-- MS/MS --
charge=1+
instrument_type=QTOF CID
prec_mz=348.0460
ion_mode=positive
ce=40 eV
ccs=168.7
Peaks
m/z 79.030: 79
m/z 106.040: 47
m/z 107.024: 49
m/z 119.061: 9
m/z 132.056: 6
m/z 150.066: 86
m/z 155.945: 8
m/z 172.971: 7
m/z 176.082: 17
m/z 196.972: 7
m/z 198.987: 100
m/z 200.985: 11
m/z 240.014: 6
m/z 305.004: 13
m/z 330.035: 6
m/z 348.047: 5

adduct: [M+H]+
neutral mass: 347.0382
precursor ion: C14H15BrN5O+
formula: C14H14BrN5O
rdbe: 10
smiles: O=C(c1cnccn1)N1CCN(c2ccc(Br)cn2)CC1
